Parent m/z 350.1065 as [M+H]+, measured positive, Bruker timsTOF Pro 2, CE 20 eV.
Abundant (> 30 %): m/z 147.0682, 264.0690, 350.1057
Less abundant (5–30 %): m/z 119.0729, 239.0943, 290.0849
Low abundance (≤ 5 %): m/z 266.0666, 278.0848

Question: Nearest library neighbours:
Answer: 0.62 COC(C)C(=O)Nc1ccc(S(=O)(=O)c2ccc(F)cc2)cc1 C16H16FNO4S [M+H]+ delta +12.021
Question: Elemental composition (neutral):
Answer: C17H19NO5S
Question: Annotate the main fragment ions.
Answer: 290.0849 C15H16NO3S+, 278.0848 C14H16NO3S+, 264.0690 C13H14NO3S+, 147.0682 C9H9NO+, 119.0729 C8H9N+
Question: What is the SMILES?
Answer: COC(C)C(=O)Nc1ccc(Oc2ccc(S(C)(=O)=O)cc2)cc1
